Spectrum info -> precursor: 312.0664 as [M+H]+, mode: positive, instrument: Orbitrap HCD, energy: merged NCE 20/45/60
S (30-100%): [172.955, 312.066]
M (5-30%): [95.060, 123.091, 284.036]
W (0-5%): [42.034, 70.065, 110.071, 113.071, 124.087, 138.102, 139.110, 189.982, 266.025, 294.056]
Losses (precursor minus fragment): H2O (water) to 294.056; C2H4 (ethylene) to 284.036. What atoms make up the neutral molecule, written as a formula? C14H15Cl2N3O. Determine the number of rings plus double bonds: 8. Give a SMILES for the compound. CCn1nc(C)c(NC(=O)c2c(Cl)cccc2Cl)c1C.
